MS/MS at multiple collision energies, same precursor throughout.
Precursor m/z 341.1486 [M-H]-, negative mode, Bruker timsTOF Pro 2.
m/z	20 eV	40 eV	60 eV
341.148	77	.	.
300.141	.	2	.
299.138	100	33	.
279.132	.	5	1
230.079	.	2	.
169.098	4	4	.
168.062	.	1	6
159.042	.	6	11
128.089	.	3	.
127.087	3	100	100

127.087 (C6H11N2O-) becomes the base peak at high energy, while 299.138 (C15H18F3N2O-) holds that role at low energy.
fragments	299.138 C15H18F3N2O-; 159.042 C8H6F3-; 127.087 C6H11N2O-
formula	C17H21F3N2O2
smiles	c1(CNC(=O)C2CCCN(C(C)=O)C2)ccc(C(F)(F)F)cc1C
